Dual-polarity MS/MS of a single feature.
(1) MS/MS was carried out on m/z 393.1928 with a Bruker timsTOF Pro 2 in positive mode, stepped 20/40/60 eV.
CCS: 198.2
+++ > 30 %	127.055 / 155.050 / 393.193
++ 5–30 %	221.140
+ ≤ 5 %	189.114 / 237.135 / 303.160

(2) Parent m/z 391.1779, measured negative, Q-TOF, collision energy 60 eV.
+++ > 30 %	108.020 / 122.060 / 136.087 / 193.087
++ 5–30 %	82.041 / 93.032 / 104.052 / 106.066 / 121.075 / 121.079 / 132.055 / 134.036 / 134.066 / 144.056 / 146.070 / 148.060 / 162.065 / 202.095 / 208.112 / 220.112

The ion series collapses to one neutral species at 392.1855 from 393.1928 as [M+H]+; 392.1852 from 391.1779 as [M-H]-.
Q: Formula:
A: C22H24N4O3
Q: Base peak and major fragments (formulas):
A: from the [M-H]- precursor, 208.112 C15H14N-; 136.087 C7H10N3-; 132.055 C7H6N3-; 108.020 C4H2N3O-; 82.041 C3H4N3-
Q: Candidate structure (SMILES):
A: c1c(C(=O)N2CCCC(c3n[nH]cc3NC(=O)COC)C2)ccc2ccccc12
